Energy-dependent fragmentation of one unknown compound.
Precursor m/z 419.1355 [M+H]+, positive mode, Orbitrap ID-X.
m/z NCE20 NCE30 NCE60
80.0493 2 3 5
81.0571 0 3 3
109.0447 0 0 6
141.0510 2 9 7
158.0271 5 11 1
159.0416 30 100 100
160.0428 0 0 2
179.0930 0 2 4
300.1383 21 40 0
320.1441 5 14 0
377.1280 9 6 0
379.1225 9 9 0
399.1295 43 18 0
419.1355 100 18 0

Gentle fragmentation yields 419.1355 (C17H22F3N4O3S+) as the main ion, while stronger fragmentation makes 159.0416 (C8H6F3+) the main ion.
FORMULA: C17H21F3N4O3S
SMILES: Cn1c(C2CCN(S(C)(=O)=O)CC2)nn(Cc2cccc(C(F)(F)F)c2)c1=O
